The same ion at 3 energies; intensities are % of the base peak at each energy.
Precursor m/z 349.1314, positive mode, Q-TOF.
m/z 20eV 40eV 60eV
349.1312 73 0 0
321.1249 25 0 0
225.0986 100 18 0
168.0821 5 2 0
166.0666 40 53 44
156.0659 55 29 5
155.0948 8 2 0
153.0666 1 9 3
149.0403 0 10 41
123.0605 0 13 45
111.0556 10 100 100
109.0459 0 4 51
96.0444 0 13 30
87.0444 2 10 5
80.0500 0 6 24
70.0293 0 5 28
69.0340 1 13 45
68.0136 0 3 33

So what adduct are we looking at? [M+H]+. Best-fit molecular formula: C16H17FN4O4. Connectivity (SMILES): O=C(c1cn(C2COCC2O)nn1)N1CCOc2cccc(F)c2C1.
